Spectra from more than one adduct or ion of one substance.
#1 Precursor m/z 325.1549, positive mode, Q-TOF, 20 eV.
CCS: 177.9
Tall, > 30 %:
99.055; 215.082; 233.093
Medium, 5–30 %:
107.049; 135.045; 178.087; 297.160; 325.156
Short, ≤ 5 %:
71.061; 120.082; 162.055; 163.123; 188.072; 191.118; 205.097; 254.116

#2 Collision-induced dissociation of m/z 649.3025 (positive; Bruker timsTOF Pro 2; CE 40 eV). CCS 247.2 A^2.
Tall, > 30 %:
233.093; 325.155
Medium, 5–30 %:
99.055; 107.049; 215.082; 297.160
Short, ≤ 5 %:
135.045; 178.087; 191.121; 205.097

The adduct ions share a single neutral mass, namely 324.1476 from 325.1549 as [M+H]+; 324.1476 from 649.3025 as [2M+H]+.
formula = C19H20N2O3
fragments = from the [M+H]+ precursor, 233.093 C12H13N2O3+, 215.082 C12H11N2O2+, 178.087 C10H12NO2+, 107.049 C7H7O+, 99.055 C4H7N2O+
smiles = Cc1ccccc1C1C(=O)NCCN1C(=O)Cc1cccc(O)c1
name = 4-[2-(3-hydroxyphenyl)acetyl]-3-(2-methylphenyl)piperazin-2-one
